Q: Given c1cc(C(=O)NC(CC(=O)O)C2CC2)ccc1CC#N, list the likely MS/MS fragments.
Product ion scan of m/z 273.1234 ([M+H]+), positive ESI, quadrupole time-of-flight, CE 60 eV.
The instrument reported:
strong (>30%): 89.0387 [C7H5+] 116.0499 [C8H6N+]
medium (5-30%): 65.0383 [C5H5+] 71.0499 [C4H7O+] 91.0542 [C7H7+] 144.0447 [C9H6NO+]
weak (<5%): 67.0547 [C5H7+] 144.0561
CCS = 168.1
